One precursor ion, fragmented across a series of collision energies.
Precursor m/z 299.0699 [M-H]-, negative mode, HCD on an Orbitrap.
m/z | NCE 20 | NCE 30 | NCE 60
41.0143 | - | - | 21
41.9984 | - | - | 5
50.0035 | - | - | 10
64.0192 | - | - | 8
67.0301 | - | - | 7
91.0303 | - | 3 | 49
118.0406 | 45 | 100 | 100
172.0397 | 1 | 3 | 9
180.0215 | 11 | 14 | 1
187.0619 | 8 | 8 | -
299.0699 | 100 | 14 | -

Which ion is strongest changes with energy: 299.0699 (C15H12ClN4O-) at the low end, 118.0406 (C6H4N3-) at the high end.
formula: C15H13ClN4O
smiles: CC(NC(=O)c1ccc(Cl)cc1)c1nnc2ccccn12
